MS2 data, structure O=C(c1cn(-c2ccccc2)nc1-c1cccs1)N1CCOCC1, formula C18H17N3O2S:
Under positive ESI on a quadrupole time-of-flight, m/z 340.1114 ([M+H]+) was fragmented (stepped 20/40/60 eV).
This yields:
77.039	13	C6H5+
104.050	11
116.050	2
122.006	5
150.001	5
197.043	8
253.044	100	C14H9N2OS+
255.041	6
340.112	13	C18H18N3O2S+
Collision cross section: 181.4
